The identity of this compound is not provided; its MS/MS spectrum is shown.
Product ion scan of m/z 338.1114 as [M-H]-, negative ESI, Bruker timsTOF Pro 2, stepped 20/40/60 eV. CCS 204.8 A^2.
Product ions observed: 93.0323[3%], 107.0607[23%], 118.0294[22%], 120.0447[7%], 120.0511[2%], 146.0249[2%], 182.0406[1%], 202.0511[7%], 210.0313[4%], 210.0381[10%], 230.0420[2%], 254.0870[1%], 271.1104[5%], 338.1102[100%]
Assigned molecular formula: C16H16F3N3O2. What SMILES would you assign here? Cc1ncc(C(=O)NCc2ccc(OCC(F)(F)F)cc2)c(C)n1. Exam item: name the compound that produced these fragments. 2,4-dimethyl-N-{[4-(2,2,2-trifluoroethoxy)phenyl]methyl}pyrimidine-5-carboxamide.
